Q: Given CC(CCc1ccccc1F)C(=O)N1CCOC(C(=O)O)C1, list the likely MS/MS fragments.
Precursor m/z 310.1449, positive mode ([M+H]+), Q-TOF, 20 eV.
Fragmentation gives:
m/z       相対強度
310.1452  45
264.1405  9
179.0878  35
151.0926  100
132.0663  72
109.0454  84
86.0606   13
